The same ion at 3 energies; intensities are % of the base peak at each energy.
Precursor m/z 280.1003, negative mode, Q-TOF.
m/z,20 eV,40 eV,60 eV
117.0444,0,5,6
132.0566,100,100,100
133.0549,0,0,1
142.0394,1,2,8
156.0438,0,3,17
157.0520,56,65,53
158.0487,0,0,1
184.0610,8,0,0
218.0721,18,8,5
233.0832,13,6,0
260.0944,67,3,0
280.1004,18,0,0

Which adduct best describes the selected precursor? [M-H]-. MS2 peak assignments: 260.0944 C15H10N5-, 218.0721 C14H8N3-, 157.0520 C8H5N4-, 156.0438 C8H4N4-. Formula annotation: C15H12FN5. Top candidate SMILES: NC1=Nc2nc3ccccc3n2C(c2ccccc2F)N1.
